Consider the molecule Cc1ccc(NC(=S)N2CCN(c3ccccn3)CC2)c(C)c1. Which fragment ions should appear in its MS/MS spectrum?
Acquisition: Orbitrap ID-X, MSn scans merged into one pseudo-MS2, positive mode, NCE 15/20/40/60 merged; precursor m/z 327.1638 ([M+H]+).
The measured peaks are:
121.076	100	C7H9N2+
164.118	69	C9H14N3+
206.075	59	C10H12N3S+
147.092	56	C9H11N2+
96.044	40
78.034	23	C5H4N+
86.006	21	C3H4NS+
327.163	14	C18H23N4S+
51.023	8	C4H3+
132.068	8	C8H8N2+
119.060	8	C7H7N2+
59.990	8	CH2NS+
